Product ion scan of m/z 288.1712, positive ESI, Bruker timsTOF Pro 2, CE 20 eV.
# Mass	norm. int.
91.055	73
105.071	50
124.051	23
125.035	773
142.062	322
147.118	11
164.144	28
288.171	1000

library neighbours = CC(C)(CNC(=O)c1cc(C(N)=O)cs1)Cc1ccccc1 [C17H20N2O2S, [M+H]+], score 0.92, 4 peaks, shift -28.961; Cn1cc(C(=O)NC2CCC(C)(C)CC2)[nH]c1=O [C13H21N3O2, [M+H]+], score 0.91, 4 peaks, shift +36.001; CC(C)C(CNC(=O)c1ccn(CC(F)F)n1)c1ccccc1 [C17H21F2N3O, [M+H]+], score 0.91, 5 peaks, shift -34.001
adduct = [M+H]+
neutral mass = 287.1634
formula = C16H21N3O2
diagnostic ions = 91.055 = benzyl/tropylium
rdbe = 8
smiles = Cn1nc(C(=O)NCC(C)(C)Cc2ccccc2)cc1O
